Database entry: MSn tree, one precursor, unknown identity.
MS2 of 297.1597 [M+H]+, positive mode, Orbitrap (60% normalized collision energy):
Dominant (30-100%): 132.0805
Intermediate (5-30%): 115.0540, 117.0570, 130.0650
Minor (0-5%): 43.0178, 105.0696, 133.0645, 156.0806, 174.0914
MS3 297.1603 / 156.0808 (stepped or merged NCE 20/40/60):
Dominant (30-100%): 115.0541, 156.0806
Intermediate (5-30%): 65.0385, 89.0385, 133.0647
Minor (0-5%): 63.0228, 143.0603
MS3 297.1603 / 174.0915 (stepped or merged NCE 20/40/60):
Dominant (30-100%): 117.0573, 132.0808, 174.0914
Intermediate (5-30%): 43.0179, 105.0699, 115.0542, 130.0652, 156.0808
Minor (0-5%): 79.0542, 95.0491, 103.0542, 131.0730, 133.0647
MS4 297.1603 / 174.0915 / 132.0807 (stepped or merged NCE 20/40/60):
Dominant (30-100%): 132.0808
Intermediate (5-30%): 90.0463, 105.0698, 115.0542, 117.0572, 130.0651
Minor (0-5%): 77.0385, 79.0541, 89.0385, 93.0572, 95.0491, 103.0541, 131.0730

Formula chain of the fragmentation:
C18H21N2O2+, minus C7H11NO2 gives C11H10N+
C18H21N2O2+, minus C7H9NO gives C11H12NO+, minus C2H2O gives C9H10N+
formula: C18H20N2O2
smiles: CC(=O)N1CCC(NCc2cccc(O)c2)c2ccccc21
